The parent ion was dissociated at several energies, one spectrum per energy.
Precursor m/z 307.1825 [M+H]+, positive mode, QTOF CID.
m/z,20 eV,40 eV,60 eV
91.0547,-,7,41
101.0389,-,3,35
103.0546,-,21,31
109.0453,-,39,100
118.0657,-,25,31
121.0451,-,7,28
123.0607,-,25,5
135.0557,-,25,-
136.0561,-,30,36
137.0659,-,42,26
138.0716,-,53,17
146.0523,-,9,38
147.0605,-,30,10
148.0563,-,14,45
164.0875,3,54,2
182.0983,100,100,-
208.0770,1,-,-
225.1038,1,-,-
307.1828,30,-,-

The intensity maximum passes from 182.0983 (C10H13FNO+) at low energy to 109.0453 (C7H6F+) at high energy.
Molecular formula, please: C17H23FN2O2
Proposed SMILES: O=C(NCCC1CCC1)N1CCOC(c2cccc(F)c2)C1
Which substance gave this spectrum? N-(2-cyclobutylethyl)-2-(3-fluorophenyl)morpholine-4-carboxamide
